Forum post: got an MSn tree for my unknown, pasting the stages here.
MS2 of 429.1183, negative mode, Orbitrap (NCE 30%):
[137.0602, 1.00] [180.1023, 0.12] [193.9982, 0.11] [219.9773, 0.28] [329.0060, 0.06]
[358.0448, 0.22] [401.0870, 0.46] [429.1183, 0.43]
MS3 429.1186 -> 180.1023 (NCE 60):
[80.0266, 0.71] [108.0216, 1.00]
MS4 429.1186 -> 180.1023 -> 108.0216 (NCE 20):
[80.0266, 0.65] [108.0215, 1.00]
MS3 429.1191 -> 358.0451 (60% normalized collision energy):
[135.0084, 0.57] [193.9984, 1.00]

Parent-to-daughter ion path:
C20H21ClF3N2O3- -(C10H7ClF3NO)-> C10H14NO2-
1. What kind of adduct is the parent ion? [M-H]-
2. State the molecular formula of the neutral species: C20H22ClF3N2O3
3. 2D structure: CCOc1cccc(OCCN(C)C)c1C(=O)Nc1ccc(Cl)c(C(F)(F)F)c1
